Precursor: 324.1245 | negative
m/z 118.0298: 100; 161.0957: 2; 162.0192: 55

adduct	[M-H]-
candidate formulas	C19H19NO4 (+1.1 ppm), C11H20F5NO4 (+1.6 ppm), C14H19F4NO3 (+5.1 ppm); 46 CHNOPSFCl formulas within 10 ppm
formula	C19H19NO4
fragments	162.0192 C8H4NO3-; 118.0298 C7H4NO-
smiles	O=C(O)c1cccc(NC(=O)C2(c3ccccc3)CCOCC2)c1
instrument	Bruker timsTOF Pro 2
collision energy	40 eV
ccs	179.7
